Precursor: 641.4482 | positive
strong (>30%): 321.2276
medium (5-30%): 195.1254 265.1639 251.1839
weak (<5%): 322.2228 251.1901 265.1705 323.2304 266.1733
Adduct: [2M+H]+
Formula: C17H28N4O2
Fragments: 321.2276 C17H29N4O2+, 265.1639 C13H21N4O2+, 195.1254 C9H15N4O+
Smiles: CC(C)COc1cncc(N2CCCN(C(=O)C(C)C)CC2)n1
Instrument: Bruker timsTOF Pro 2
Collision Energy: 20/40/60 eV combined
Ccs: 258.6
